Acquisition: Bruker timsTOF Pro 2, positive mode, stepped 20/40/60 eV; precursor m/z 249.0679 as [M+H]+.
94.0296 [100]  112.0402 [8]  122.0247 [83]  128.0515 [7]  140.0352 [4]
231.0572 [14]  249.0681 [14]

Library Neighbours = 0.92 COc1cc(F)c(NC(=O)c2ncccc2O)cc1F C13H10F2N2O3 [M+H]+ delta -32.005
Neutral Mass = 248.0597
Formula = C12H9FN2O3
Smiles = c1ccnc(C(=O)Nc2cccc(O)c2F)c1O
Name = N-(2-fluoro-3-hydroxyphenyl)-3-hydroxypyridine-2-carboxamide
